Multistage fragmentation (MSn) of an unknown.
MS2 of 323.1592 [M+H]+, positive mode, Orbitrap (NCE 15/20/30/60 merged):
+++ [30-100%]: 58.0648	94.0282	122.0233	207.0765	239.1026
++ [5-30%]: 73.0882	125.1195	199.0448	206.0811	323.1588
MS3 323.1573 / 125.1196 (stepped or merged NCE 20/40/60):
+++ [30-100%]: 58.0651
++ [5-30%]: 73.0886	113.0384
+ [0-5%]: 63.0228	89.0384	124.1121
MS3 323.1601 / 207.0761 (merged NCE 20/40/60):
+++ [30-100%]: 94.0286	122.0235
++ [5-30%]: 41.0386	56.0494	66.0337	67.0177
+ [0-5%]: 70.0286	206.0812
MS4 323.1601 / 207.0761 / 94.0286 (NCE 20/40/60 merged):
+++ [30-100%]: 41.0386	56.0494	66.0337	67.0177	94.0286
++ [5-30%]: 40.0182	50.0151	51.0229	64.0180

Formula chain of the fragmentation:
C16H23N2O5+, minus C6H12O2 gives C10H11N2O3+, minus C5H7NO2 gives C5H4NO+
- Formula: C16H22N2O5
- Structure, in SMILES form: COC(=O)CCCNC(=O)c1ccnc(OC2CCOCC2)c1
